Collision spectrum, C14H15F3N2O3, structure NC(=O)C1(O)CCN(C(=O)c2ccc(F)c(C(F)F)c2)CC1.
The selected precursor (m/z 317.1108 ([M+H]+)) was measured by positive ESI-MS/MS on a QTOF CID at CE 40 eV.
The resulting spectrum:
# major (above 30% of base peak)
173.0217 [C8H4F3O+]
# moderate (5-30%)
145.0266 [C7H4F3+]
# minor (below 5%)
190.0483 [C8H7F3NO+],110.0608,109.0767,98.0607 [C5H8NO+]
Collision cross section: 168.7
